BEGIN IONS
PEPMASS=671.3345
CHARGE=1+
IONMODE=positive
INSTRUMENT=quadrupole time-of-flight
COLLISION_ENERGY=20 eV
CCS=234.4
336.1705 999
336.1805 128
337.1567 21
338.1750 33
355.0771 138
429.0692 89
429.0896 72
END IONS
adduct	[2M+H]+
formula	C20H21N3O2
